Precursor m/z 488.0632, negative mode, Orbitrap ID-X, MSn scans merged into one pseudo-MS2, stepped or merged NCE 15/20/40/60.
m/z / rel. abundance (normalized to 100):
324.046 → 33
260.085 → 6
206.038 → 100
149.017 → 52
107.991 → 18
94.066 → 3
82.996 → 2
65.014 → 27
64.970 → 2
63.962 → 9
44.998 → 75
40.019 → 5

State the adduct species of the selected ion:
[M+HCOO]-
Which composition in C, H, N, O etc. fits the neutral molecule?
C17H21N3O5S3
Assign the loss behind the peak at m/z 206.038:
C9H14O6S2
Molecule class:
Carboxylic acid derivatives
Give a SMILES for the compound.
CN(C(=O)c1cc(-c2cccs2)n(C2CCS(=O)(=O)C2)n1)C1CCS(=O)(=O)C1
